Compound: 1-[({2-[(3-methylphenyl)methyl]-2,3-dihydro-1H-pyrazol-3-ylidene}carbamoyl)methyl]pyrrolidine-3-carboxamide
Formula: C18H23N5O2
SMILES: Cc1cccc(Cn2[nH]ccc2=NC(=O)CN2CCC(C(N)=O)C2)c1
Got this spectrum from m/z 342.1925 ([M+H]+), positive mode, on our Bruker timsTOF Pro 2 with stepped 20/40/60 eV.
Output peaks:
s [above 30% of base peak]: 127.0872 [C6H11N2O+] 342.1930 [C18H24N5O2+] 105.0701 [C8H9+] 98.0601 [C5H8NO+] | m [5-30%]: 236.1149 [C10H14N5O2+] 70.0652 [C4H8N+] 110.0601 [C6H8NO+] 82.0651 [C5H8N+]
